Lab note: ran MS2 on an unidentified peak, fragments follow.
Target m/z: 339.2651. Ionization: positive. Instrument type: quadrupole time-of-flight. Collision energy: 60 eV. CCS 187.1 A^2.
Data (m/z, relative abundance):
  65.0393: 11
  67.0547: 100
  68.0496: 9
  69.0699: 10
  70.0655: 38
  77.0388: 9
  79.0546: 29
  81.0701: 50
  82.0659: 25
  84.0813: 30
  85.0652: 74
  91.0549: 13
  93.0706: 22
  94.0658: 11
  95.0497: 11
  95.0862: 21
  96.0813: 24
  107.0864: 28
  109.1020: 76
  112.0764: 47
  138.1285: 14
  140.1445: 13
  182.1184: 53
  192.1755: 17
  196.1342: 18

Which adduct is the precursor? [M+H]+
What's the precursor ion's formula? C19H35N2O3+
Best-fit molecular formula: C19H34N2O3
Tentative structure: CC1CCC(O)(CN2CCC(NC(=O)C3CCOCC3)CC2)CC1
Best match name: N-{1-[(1-hydroxy-4-methylcyclohexyl)methyl]piperidin-4-yl}oxane-4-carboxamide
